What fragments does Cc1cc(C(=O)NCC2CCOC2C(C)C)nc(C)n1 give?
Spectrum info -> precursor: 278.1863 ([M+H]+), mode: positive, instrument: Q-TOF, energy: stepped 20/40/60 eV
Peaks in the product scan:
- above 30% of base peak: 278.188
- 5-30%: 107.061,108.068,109.076,109.102,152.083,164.082
- below 5%: 68.049,124.087,125.071
